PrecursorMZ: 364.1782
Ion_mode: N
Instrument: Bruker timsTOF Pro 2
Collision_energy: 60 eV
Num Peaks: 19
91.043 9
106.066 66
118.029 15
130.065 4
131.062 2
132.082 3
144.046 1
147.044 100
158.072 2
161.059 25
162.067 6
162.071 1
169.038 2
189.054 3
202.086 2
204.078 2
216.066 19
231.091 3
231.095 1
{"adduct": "[M-H]-", "candidate_formulas": "C20H23N5O2 (+0.8 ppm), C17H29F2NO3S (+5.1 ppm), C14H28ClN5O4 (+6.8 ppm), C18H22F3N5 (+7.5 ppm); 41 CHNOPSFCl formulas within 10 ppm", "formula": "C20H23N5O2", "precursor_ion": "C20H22N5O2-", "smiles": "c1ccc(C)cc1N1CCN(C(=O)c2cc(C)nc3c2c(=O)[nH]n3C)CC1"}
